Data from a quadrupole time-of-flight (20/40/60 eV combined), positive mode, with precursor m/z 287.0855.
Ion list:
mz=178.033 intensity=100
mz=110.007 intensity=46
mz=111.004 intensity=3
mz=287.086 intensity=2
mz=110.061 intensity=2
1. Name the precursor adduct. [M+H]+
2. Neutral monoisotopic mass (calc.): 286.0776
3. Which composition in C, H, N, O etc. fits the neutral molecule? C15H14N2O2S
4. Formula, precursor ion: C15H15N2O2S+
5. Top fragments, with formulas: 178.033 C9H8NOS+
6. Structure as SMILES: s1cccc1-c1nc(Cn2ccc(C)cc2=O)c(C)o1
7. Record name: 4-methyl-1-{[5-methyl-2-(thiophen-2-yl)-1,3-oxazol-4-yl]methyl}-1,2-dihydropyridin-2-one
